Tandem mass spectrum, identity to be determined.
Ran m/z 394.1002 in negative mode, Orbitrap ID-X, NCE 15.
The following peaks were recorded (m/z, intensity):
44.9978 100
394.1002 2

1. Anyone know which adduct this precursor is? [M+HCOO]-
2. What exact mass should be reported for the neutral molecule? 349.1016
3. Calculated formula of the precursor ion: C18H21ClN3O3S-
4. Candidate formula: C17H20ClN3OS
5. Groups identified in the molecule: tertiary amine, urea, benzene ring, pyrrolidine, thiophene, aryl chloride
6. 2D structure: O=C(NCc1ccc(Cl)cc1)NC1CCN(Cc2ccsc2)C1
